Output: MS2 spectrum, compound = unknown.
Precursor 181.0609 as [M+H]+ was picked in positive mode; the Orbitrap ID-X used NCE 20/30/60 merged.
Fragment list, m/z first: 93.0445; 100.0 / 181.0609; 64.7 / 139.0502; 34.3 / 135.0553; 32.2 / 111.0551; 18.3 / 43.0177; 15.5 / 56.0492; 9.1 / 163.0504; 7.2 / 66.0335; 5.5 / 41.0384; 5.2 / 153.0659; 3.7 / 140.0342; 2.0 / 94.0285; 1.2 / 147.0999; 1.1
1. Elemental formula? C8H8N2O3
2. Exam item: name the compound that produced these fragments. 6-Acetamidopicolinic acid
3. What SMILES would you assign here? CC(=O)Nc1cccc(C(=O)O)n1
